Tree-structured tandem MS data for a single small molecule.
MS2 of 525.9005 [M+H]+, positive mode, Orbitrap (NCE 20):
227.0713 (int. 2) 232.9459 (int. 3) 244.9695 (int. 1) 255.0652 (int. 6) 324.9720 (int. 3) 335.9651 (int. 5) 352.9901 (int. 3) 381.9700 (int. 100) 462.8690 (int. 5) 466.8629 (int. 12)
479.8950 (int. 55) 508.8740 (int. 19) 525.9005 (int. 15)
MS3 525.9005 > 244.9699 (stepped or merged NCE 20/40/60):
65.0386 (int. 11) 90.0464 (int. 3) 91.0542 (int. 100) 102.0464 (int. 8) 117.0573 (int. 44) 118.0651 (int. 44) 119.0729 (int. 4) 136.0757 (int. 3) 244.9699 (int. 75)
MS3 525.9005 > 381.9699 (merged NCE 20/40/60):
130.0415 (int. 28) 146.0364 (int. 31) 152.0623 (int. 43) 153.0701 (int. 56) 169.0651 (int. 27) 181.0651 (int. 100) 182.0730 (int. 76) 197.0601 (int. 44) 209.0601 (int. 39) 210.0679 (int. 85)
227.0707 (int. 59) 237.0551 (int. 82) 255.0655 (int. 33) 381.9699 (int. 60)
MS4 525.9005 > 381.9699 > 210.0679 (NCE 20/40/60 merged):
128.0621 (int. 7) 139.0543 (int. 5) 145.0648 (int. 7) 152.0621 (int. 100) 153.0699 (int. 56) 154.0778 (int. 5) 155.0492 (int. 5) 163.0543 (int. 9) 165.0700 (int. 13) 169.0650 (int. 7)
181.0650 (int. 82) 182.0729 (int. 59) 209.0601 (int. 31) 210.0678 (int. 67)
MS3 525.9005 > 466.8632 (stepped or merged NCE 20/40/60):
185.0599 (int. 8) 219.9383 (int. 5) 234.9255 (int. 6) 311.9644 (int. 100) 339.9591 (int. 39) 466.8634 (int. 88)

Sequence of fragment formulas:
C15H14I2NO4+ -(C7H6IO4)-> C8H8IN+
C15H14I2NO4+ -(H3IN)-> C15H11IO4+
C15H14I2NO4+ -(C2H5NO)-> C13H9I2O3+
Question: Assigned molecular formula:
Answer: C15H13I2NO4
Question: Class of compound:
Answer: Organic acids and derivatives > Carboxylic acids and derivatives > Amino acids, peptides, and analogues
Question: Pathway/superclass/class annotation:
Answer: Amino acids and Peptides / Small peptides / Aminoacids
Question: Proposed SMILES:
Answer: Ic1cc(Oc2ccc(CC(N)C(=O)O)cc2I)ccc1O
Question: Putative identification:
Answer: 3,3'-Diiodo-L-thyronine
